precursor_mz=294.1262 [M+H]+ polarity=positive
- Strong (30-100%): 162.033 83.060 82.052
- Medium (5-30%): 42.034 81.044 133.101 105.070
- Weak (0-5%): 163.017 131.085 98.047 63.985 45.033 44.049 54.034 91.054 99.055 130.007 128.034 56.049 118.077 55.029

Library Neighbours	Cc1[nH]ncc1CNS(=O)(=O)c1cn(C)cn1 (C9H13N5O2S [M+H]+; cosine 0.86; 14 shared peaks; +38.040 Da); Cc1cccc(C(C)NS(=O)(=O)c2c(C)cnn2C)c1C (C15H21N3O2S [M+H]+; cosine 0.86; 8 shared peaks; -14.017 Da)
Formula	C14H19N3O2S
Smiles	c1nc(S(=O)(=O)NC(C)c2cc(C)cc(C)c2)cn1C
Instrument	Orbitrap ID-X
Collision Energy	NCE 60%
